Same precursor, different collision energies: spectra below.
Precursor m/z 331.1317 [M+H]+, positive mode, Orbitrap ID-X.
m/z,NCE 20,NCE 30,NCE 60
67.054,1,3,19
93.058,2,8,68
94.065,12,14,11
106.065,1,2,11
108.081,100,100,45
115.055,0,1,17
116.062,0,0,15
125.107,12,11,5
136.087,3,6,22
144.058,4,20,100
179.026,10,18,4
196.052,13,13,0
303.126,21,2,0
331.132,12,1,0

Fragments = 196.052 C10H11ClNO+, 179.026 C10H8ClO+, 136.087 C7H10N3+, 116.062 C9H8+, 115.055 C9H7+, 108.081 C7H10N+, 106.065 C7H8N+, 94.065 C6H8N+
Formula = C17H19ClN4O
Smiles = c1(Cl)ccc(C2CC2C(=O)NC2CCc3c(nnn3C)C2)cc1
